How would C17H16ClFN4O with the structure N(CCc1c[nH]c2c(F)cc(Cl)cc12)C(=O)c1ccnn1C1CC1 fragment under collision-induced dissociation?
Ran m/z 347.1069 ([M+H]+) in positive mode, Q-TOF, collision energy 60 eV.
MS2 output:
mid: 135.0509, 140.0500 [C10H6N+], 172.0565, 182.0173 [C9H6ClFN+], 185.0642, 186.0717, 194.0176 [C10H6ClFN+], 200.0874, 220.0329 | high: 95.0247 [C4H3N2O+], 133.0457 [C9H6F+], 160.0566 [C10H7FN+], 161.0643 [C10H8FN+], 195.0253
Ion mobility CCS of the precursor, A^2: 174.0
